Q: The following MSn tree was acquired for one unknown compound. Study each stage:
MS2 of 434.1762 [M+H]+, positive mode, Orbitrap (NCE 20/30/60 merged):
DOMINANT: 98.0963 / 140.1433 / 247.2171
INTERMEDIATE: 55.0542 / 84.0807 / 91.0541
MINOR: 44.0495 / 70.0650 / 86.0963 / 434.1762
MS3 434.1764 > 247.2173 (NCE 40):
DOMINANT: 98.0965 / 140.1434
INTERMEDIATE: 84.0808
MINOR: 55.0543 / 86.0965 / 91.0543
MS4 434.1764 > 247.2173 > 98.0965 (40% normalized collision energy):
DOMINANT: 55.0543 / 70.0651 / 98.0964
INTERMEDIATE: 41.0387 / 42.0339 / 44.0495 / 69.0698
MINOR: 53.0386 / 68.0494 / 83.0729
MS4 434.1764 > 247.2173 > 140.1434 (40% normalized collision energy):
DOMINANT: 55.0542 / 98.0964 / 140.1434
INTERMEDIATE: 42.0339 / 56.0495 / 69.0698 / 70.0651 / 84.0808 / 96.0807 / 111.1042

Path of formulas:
C23H30Cl2N3O+ -(C7H3Cl2NO)-> C16H27N2+ -(C10H15N)-> C6H12N+
C23H30Cl2N3O+ -(C7H3Cl2NO)-> C16H27N2+ -(C7H9N)-> C9H18N+
formula	C23H29Cl2N3O
name	NAcM-OPT
smiles	Clc1ccc(NC(=O)N(Cc2ccccc2)C2CCN(CCCC)CC2)cc1Cl
